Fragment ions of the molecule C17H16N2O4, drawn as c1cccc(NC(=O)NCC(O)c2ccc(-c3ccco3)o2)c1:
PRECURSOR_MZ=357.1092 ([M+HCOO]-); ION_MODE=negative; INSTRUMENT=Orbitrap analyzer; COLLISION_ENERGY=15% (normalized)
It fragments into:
Peak m/z;Rel. Int.
44.9977;6
190.0500;3
218.0448;100
311.1028;48
